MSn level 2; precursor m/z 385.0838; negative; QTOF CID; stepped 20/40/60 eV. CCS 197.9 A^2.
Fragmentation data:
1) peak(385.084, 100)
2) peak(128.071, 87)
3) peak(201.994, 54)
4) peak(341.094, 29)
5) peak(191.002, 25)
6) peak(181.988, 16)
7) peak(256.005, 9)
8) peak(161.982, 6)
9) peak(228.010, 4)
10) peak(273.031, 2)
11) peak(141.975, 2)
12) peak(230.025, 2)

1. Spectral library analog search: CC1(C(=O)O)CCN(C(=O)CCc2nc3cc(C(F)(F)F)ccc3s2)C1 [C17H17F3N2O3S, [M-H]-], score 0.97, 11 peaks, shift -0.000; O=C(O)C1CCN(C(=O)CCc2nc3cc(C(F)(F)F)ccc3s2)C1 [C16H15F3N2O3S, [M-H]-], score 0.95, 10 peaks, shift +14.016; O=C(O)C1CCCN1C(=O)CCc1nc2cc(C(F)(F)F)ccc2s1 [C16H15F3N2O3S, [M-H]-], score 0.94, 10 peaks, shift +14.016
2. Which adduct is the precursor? [M-H]-
3. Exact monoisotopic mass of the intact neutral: 386.0912
4. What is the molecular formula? C17H17F3N2O3S
5. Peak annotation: 341.094 C16H16F3N2OS-, 256.005 C11H5F3NOS-, 201.994 C8H3F3NS-, 181.988 C8H2F2NS-, 128.071 C6H10NO2-
6. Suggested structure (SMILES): O=C(O)C1CCCN(C(=O)CCc2nc3cc(C(F)(F)F)ccc3s2)C1
